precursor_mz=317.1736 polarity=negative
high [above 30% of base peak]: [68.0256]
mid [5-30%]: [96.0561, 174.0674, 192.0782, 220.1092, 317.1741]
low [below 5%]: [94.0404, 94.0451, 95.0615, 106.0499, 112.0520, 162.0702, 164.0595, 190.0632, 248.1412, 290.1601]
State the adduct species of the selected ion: [M-H]-. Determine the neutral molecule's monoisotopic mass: 318.1804. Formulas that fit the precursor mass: C15H22N6O2 (+1.4 ppm), C12H23FN6O3 (-2.2 ppm), C20H27FS (-2.7 ppm), C16H31O2PS (+8.3 ppm), C15H24F6 (+8.3 ppm); 25 CHNOPSFCl formulas within 10 ppm. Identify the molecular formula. C15H22N6O2. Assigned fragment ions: 220.1092 C11H14N3O2-; 192.0782 C9H10N3O2-; 68.0256 C2H2N3-. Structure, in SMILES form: CCn1cc(C2OCCCC2NC(=O)C(C)n2cncn2)cn1. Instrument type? Bruker timsTOF Pro 2. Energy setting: 40 eV. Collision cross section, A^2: 185.2.
